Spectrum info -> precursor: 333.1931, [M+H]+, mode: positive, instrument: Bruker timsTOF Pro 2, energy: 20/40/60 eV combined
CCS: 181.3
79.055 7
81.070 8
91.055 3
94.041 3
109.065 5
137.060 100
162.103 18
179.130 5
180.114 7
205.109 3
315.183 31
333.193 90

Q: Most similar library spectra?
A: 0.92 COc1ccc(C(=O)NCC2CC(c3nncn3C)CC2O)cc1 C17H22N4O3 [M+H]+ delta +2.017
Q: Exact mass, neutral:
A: 332.1848
Q: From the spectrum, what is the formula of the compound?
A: C17H24N4O3
Q: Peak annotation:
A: 315.183 C17H23N4O2+; 162.103 C9H12N3+; 137.060 C8H9O2+; 81.070 C6H9+; 79.055 C6H7+
Q: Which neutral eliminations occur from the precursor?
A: H2O (water) to 315.183
Q: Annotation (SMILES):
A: CC(C)c1occc1C(=O)NCC1CC(c2nncn2C)CC1O
